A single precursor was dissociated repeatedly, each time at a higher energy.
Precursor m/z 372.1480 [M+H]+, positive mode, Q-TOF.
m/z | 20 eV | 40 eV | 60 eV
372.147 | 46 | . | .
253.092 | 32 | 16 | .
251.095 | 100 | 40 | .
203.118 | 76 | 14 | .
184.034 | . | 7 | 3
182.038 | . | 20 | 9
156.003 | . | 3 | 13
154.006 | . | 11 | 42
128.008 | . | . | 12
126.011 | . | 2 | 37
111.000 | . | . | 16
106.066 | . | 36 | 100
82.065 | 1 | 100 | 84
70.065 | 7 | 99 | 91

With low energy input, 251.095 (C13H16ClN2O+) is the prominent product ion; with high energy input, 106.066 (C7H8N+) is.
fragments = 251.095 C13H16ClN2O+; 203.118 C12H15N2O+; 182.038 C9H9ClNO+; 154.006 C7H5ClNO+; 126.011 C6H5ClN+; 111.000 C6H4Cl+; 106.066 C7H8N+; 82.065 C5H8N+
formula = C20H22ClN3O2
smiles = O=C(CCN1CCCC1C(=O)Nc1ccccc1)Nc1cccc(Cl)c1
